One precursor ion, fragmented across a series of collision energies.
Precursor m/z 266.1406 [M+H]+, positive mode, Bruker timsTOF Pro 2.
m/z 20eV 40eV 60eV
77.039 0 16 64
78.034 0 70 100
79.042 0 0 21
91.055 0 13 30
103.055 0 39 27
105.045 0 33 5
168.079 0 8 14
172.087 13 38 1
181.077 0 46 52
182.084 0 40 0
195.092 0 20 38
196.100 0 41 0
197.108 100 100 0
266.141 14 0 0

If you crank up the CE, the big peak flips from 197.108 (C13H13N2+) to 78.034 (C5H4N+).
FRAGMENTS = 197.108 C13H13N2+; 196.100 C13H12N2+; 195.092 C13H11N2+; 182.084 C12H10N2+; 181.077 C12H9N2+; 172.087 C10H10N3+; 105.045 C6H5N2+; 103.055 C8H7+
FORMULA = C15H15N5
SMILES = c1ccc(NCc2cccc(Cn3cncn3)c2)nc1
